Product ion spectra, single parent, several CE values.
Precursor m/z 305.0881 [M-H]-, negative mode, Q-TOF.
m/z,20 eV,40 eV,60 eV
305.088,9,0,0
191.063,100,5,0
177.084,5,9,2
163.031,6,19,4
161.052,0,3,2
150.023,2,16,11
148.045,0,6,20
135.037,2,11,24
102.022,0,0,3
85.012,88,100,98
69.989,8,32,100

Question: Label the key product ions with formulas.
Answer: 191.063 C10H8FN2O-; 163.031 C8H4FN2O-; 150.023 C7H3FN2O-; 148.045 C8H5FN2-; 135.037 C7H4FN2-
Question: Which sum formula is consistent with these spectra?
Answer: C14H15FN4OS
Question: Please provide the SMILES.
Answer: c1cc(NC(=O)c2snnc2CC)c(NC2CC2)cc1F
